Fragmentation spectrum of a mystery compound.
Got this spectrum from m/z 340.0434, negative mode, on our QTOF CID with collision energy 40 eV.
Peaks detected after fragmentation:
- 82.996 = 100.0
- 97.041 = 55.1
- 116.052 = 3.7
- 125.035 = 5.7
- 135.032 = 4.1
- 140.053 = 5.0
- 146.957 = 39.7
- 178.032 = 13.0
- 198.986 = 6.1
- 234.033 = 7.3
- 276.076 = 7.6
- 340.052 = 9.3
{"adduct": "[M-H]-", "formula": "C13H15N3O4S2", "smiles": "CC1CC(NC(=O)c2cc(O)n(C)n2)c2ccsc2S1(=O)=O"}
